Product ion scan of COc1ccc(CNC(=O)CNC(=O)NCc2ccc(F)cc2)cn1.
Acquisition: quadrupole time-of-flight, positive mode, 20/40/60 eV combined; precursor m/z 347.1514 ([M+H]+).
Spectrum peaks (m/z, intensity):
- intense, >30%: 122.061	196.109
- moderate, 5-30%: 94.066	109.045	139.087
- faint, <5%: 110.060	222.088	347.152
